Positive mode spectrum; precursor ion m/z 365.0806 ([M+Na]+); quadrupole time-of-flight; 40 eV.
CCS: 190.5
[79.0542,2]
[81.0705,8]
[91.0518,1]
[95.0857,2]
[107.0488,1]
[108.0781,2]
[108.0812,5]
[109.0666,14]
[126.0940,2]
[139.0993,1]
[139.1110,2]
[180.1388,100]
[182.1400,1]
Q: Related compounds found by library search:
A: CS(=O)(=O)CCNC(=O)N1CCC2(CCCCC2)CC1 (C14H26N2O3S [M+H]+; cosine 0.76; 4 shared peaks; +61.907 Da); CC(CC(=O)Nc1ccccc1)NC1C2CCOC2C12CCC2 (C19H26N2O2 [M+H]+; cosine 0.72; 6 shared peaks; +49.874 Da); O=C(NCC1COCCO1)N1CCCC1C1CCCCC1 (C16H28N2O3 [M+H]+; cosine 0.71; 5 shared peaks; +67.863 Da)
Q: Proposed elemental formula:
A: C16H20Cl2N2O2
Q: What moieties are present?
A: amide, pyridine, aryl chloride
Q: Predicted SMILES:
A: CC(C)(COc1ncc(Cl)cc1Cl)NC(=O)C1C2CCCC21
